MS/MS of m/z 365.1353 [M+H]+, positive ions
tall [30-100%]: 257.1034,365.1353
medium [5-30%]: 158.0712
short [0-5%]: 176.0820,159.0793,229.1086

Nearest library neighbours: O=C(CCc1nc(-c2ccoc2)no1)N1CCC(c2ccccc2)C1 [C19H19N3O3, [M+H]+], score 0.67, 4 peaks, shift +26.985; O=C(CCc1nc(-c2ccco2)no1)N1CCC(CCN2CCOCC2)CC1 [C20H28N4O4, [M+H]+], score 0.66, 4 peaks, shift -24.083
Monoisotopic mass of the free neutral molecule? 364.1284
Deduce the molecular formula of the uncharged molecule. C18H16N6O3
Can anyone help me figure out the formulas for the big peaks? 176.0820 C9H10N3O+, 158.0712 C9H8N3+
Top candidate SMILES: n1(-c2cc(CNC(=O)CCc3nc(-c4ccco4)no3)ccn2)ccnc1
Which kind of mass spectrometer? Orbitrap ID-X
CE: NCE 20
